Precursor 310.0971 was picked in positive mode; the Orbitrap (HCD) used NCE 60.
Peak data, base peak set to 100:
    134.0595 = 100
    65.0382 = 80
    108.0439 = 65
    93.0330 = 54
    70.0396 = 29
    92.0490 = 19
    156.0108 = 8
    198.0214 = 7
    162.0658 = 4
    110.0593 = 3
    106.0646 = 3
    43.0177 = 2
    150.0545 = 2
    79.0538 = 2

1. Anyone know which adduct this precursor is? [M+H]+
2. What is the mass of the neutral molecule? 309.0896
3. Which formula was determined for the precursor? C12H16N5O3S+
4. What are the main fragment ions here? 198.0214 C8H8NO3S+, 156.0108 C6H6NO2S+, 134.0595 C8H8NO+, 92.0490 C6H6N+, 70.0396 C2H4N3+
5. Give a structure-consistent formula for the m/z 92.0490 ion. C6H6N+
6. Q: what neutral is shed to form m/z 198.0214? C4H8N4
7. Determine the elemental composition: C12H15N5O3S
8. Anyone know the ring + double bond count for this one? 8
9. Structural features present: amide, sulfonamide, benzene ring
10. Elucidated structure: CC(=O)Nc1ccc(S(=O)(=O)NCCn2cncn2)cc1
